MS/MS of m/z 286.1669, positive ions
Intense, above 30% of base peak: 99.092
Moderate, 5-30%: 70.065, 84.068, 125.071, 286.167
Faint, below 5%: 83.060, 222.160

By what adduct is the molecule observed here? [M+H]+. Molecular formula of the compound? C15H19N5O. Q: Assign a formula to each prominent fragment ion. 125.071 C6H9N2O+, 99.092 C5H11N2+, 84.068 C4H8N2+, 70.065 C4H8N+. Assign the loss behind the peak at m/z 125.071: C9H11N3. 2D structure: CN1CCNCC1C(=O)Nc1c[nH]nc1-c1ccccc1. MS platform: Bruker timsTOF Pro 2. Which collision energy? 20/40/60 eV combined. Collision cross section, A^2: 171.9.
